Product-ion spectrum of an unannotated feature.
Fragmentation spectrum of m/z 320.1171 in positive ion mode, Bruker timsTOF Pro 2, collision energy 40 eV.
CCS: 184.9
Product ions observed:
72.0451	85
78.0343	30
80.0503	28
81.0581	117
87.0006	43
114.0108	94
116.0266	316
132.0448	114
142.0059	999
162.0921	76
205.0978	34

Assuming [M+H]+, subtracting the adduct gives 320.1171 - 1.0073 = 319.1098 Da for the neutral.
Elemental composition C16H18ClN3O2 (+3.4 ppm, RDBE 9), picked from 52 formulas within 10 ppm.
MS2 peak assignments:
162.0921 C10H12NO+, loss of C6H7ClN2O
142.0059 C6H5ClNO+, loss of C10H14N2O
132.0448 C8H6NO+, loss of C8H13ClN2O
116.0266 C5H7ClN+, loss of C11H12N2O2
114.0108 C5H5ClN+, loss of C11H14N2O2
81.0581 C5H7N+, loss of C11H12ClN2O2
72.0451 C3H6NO+, loss of C13H13ClN2O
Substructures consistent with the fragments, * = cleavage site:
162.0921 *c1ccc(CC(=O)N(C)C)cc1
142.0059 *C(=O)c1cc(Cl)cn1C
116.0266 *c1cc(Cl)cn1C
114.0108 *c1cc(Cl)cn1C
Top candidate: 4-chloro-N-{4-[(dimethylcarbamoyl)methyl]phenyl}-1-methyl-1H-pyrrole-2-carboxamide, C16H18ClN3O2, SMILES CN(C)C(=O)Cc1ccc(NC(=O)c2cc(Cl)cn2C)cc1
